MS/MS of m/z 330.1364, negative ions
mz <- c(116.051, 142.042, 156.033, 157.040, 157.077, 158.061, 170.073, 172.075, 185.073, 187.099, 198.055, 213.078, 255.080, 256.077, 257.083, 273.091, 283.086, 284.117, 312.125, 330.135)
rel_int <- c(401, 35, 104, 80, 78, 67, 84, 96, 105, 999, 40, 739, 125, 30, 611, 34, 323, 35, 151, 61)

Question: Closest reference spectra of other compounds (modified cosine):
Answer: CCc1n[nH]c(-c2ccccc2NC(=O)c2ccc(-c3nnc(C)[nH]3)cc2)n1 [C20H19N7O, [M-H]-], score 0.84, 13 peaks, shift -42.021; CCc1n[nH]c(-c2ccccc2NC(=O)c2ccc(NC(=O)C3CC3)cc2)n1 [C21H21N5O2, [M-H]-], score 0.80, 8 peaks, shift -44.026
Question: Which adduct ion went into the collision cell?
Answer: [M-H]-
Question: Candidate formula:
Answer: C19H17N5O
Question: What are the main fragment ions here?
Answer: 312.125 C19H14N5-, 257.083 C16H9N4-, 213.078 C11H9N4O-, 187.099 C10H11N4-, 116.051 C8H6N-
Question: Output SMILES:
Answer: CCc1n[nH]c(-c2ccccc2NC(=O)c2ccc(CC#N)cc2)n1
Question: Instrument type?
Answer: Bruker timsTOF Pro 2
Question: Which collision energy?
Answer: 40 eV
Question: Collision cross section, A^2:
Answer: 185.3
